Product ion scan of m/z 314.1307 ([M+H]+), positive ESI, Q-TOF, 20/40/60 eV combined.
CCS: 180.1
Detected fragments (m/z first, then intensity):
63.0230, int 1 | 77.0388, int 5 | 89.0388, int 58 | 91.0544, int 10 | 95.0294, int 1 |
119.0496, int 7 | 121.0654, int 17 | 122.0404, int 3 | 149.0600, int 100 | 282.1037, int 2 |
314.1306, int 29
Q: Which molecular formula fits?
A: C17H16FN3O2
Q: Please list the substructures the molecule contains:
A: amide; methoxy; benzene ring; imidazole; aryl fluoride
Q: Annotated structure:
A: COCc1cccc(C(=O)NCc2nc3cc(F)ccc3[nH]2)c1
